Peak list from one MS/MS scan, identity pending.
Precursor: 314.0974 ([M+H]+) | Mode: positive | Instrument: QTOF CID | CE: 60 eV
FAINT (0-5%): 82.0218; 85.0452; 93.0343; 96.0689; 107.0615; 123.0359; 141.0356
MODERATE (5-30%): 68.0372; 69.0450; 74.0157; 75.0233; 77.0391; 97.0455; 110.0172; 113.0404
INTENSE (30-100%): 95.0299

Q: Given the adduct [M+H]+, what is the neutral mass? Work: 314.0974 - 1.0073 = 313.0901 Da.
formula_candidates=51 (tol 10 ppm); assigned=C13H16FN3O3S; error=+1.5 ppm; rdbe=7
Interpretation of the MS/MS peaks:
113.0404 C6H6FO+, loss of C7H11N3O2S
97.0455 C6H6F+, loss of C7H11N3O3S
95.0299 C6H4F+, loss of C7H13N3O3S
77.0391 C6H5+, loss of C7H12FN3O3S; phenyl
75.0233 C6H3+, loss of C7H14FN3O3S
Bond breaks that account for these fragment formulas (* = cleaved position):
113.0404 *Oc1ccc(F)cc1*
97.0455 *c1ccc(F)cc1*
95.0299 *c1ccc(F)cc1*
All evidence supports C13H16FN3O3S with the connectivity COc1ccc(F)cc1S(=O)(=O)NCCCn1ccnc1.
